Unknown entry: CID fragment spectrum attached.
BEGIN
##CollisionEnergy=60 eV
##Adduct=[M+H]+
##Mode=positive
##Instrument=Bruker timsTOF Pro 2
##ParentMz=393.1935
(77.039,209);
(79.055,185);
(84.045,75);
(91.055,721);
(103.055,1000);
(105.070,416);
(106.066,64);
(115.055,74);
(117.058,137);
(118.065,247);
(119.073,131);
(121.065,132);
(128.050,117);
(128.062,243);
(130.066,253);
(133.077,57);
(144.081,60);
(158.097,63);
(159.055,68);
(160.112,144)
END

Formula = C22H24N4O3
Name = N-[(3-benzyl-1,2,4-oxadiazol-5-yl)methyl]-2-methyl-6-phenylmorpholine-4-carboxamide
Smiles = CC1CN(C(=O)NCc2nc(Cc3ccccc3)no2)CC(c2ccccc2)O1
